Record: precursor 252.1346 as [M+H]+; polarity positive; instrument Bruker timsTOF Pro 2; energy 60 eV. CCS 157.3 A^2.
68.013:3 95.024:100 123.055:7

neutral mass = 251.1270
formula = C12H17N3O3
smiles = OC(=O)C1(C)CCN(C(=O)c2cnn(CC)c2)C1
